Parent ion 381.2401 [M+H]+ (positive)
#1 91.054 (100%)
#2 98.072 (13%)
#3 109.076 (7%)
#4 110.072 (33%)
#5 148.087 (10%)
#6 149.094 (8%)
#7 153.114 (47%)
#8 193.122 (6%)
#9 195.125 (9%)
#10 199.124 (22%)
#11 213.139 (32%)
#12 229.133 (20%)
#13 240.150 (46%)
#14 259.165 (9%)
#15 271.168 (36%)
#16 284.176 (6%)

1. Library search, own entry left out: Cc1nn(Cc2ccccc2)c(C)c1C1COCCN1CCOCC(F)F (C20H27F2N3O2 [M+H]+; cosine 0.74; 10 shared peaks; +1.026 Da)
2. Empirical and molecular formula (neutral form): C21H28N6O
3. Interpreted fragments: 271.168 C14H19N6+; 240.150 C15H18N3+; 229.133 C14H17N2O+; 213.139 C14H17N2+; 199.124 C13H15N2+; 153.114 C7H13N4+; 110.072 C5H8N3+; 91.054 C7H7+
4. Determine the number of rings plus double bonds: 11
5. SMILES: CCc1nc(CN2CCOCC2c2c(C)nn(Cc3ccccc3)c2C)n[nH]1
6. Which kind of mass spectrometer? Bruker timsTOF Pro 2
7. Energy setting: 40 eV
8. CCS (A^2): 184.1
